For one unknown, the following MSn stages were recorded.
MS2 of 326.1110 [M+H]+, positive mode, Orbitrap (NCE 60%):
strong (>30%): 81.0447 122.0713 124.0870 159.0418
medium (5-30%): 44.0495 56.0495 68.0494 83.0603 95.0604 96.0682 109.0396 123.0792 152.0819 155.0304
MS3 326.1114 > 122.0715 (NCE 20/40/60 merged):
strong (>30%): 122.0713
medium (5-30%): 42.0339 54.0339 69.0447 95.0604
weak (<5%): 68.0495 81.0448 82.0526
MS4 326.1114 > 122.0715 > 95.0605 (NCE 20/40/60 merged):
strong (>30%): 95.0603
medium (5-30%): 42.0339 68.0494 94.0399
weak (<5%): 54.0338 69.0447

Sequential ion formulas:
C15H15F3N3O2+ -(C9H7F3O2)-> C6H8N3+ -(CHN)-> C5H7N2+
Question: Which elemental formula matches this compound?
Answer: C15H14F3N3O2
Question: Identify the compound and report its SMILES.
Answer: O=C(C(O)c1cccc(C(F)(F)F)c1)N1CCn2ccnc2C1
